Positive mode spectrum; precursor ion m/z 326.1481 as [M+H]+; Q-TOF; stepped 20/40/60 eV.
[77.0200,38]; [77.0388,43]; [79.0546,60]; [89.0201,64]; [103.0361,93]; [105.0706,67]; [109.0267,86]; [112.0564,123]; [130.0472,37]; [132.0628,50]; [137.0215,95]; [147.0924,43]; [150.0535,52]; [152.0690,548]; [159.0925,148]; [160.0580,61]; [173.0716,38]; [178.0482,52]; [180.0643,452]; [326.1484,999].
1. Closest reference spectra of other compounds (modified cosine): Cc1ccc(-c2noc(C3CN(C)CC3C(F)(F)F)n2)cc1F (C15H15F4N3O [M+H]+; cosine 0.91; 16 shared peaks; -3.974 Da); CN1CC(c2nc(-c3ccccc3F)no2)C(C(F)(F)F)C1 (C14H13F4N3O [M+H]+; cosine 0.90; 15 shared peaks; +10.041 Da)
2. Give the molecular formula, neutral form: C16H18F3N3O
3. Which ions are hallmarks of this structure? 77.0388 = phenyl
4. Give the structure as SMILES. C1C(C(F)(F)F)C(c2nc(-c3ccc(CC)cc3)no2)CN1C
